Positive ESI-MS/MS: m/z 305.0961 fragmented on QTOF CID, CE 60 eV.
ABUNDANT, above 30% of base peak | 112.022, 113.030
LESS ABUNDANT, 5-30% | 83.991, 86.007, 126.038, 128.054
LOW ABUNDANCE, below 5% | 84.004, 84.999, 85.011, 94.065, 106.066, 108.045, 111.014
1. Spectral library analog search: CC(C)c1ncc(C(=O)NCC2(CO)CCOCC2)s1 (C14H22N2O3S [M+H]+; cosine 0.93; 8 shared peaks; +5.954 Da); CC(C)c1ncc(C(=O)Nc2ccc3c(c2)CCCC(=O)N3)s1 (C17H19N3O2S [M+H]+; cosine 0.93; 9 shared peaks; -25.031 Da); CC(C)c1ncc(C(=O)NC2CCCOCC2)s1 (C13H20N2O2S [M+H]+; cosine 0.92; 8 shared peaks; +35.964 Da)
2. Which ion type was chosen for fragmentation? [M+H]+
3. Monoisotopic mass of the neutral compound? 304.0882
4. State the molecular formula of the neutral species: C15H16N2O3S
5. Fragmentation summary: 128.054 C6H10NS+, 126.038 C6H8NS+, 113.030 C5H7NS+, 112.022 C5H6NS+, 106.066 C7H8N+, 86.007 C3H4NS+, 84.999 C3H3NS+, 83.991 C3H2NS+
6. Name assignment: 2-{4-[2-(propan-2-yl)-1,3-thiazole-5-amido]phenyl}acetic acid
7. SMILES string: CC(C)c1ncc(C(=O)Nc2ccc(CC(=O)O)cc2)s1
